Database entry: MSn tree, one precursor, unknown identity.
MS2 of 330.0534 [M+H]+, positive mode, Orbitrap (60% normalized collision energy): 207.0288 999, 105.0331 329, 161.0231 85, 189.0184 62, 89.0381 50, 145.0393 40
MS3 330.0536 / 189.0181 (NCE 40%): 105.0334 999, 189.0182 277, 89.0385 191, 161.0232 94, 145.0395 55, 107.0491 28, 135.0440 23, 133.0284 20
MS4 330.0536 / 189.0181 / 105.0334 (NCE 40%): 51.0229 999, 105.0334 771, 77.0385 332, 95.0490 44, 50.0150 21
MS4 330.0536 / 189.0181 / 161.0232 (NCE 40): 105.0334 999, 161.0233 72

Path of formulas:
C17H13ClNO4+, minus C7H8ClN gives C10H5O4+, minus CO gives C9H5O3+
FORMULA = C17H12ClNO4
SMILES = Cc1ccc(Cl)cc1NC(=O)c1cc2ccc(O)cc2oc1=O
